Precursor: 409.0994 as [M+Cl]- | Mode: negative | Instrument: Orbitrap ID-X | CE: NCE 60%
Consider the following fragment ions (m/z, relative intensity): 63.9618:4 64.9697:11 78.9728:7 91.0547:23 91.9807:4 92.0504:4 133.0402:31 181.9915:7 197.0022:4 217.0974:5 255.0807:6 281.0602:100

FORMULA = C19H22N2O4S
SMILES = O=C(Cc1ccccc1)Nc1ccc(S(=O)(=O)NCC2CCCO2)cc1
